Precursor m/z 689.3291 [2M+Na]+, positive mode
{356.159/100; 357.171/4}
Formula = C17H23N3O4
Instrument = Bruker timsTOF Pro 2
Collision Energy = 20 eV
Ccs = 253.0
